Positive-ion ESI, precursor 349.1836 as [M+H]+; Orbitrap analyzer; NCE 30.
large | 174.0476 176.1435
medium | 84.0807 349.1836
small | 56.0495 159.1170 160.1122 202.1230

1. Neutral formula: C18H22F2N4O
2. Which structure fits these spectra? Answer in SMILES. Cc1ccccc1C1CCN(C(=O)Nc2ccn(CC(F)F)n2)CC1
